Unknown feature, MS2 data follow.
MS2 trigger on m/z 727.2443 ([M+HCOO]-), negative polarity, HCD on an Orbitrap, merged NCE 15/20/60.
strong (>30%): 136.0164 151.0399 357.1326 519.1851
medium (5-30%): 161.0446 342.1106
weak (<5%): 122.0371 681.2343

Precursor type [M+HCOO]-; M(neutral) = 727.2443 - 44.9982 = 682.2461 Da.
We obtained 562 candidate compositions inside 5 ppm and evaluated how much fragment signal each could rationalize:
C37H38N4O7S 0.0 ppm, 100%
C31H37F3N4O10 -0.1 ppm, 100%
C29H34N10O10 +0.2 ppm, 100%
C32H42O16 -1.7 ppm, 99%
Fragment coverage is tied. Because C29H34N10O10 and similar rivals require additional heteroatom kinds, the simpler C32H42O16 is chosen (-1.7 ppm; RDBE 12).
Can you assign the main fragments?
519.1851 C26H31O11-, loss of C7H12O7
357.1326 C20H21O6-, loss of C13H22O12
342.1106 C19H18O6-, loss of C14H25O12
161.0446 C6H9O5-, loss of C27H34O13
151.0399 C8H7O3-, loss of C25H36O15
For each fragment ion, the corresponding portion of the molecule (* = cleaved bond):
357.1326 *Oc1ccc(C2OCC3C(c4ccc(O*)c(OC)c4)OCC23)cc1OC
Name: Pinoresinol diglucoside; Formula: C32H42O16; SMILES: COc1cc(C2OCC3C(c4ccc(OC5OC(CO)C(O)C(O)C5O)c(OC)c4)OCC23)ccc1OC1OC(CO)C(O)C(O)C1O
What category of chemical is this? Lignans, neolignans and related compounds > Lignan glycosides
